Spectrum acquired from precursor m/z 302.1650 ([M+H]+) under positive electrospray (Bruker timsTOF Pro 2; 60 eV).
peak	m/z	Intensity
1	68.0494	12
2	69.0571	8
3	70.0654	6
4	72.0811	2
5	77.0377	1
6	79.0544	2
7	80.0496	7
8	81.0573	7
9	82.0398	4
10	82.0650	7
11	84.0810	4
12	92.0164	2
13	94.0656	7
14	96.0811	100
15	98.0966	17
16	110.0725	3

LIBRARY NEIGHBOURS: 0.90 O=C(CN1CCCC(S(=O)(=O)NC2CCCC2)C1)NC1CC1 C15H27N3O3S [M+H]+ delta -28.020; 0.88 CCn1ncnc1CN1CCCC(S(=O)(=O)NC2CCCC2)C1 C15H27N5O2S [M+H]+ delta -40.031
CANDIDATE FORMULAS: C12H23N5O2S (+1.6 ppm), C9H24FN5O3S (-2.2 ppm), C17H20FN3O (-4.4 ppm), C14H24ClN3O2 (+6.7 ppm), C13H24N3O3P (+7.3 ppm); 20 CHNOPSFCl formulas within 10 ppm
FORMULA: C12H23N5O2S
FRAGMENTS: 98.0966 C6H12N+, 96.0811 C6H10N+, 82.0650 C5H8N+, 69.0571 C4H7N+, 68.0494 C4H6N+
SMILES: CCn1ncnc1CN1CCCC(S(=O)(=O)N(C)C)C1
